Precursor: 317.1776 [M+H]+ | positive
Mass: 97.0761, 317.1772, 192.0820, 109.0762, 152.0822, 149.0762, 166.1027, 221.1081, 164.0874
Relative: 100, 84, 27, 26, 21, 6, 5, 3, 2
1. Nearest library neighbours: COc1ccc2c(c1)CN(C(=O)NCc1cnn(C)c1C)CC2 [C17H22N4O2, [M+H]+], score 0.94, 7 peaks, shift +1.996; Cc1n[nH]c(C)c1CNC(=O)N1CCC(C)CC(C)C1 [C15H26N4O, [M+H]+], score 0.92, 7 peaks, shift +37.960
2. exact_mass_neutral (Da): 316.1699
3. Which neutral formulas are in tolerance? C17H21FN4O (+1.2 ppm), C11H23F3N4O3 (-6.0 ppm), C10H26FN4O4P (+8.7 ppm); 26 CHNOPSFCl formulas within 10 ppm
4. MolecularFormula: C17H21FN4O
5. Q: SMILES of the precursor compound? Cc1c(CNC(=O)N2CCCC2c2ccc(F)cc2)cnn1C
6. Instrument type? Bruker timsTOF Pro 2
7. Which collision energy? 20 eV
8. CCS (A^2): 176.0
